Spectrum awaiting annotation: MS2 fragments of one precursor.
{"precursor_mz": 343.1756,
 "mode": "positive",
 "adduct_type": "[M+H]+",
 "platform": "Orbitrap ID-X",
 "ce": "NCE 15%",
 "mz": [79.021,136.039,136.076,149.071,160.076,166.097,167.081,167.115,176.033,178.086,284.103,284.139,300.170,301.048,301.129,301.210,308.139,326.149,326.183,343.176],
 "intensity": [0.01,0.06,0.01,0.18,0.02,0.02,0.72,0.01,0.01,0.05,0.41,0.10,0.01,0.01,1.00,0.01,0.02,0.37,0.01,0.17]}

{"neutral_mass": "342.1692", "fragments": "326.149 C18H20N3O3+; 301.129 C15H17N4O3+; 284.139 C16H18N3O2+; 284.103 C15H14N3O3+; 178.086 C10H12NO2+; 149.071 C8H9N2O+; 136.039 C7H6NO2+", "neutral_losses": "H3N (ammonia) to 326.149, C3H6 (propene) to 301.129", "formula": "C18H22N4O3", "rdbe": "10", "smiles": "CC(C)Oc1ccc(NC(=O)c2cc(C3CC3)n(C)n2)cc1C(N)=O"}
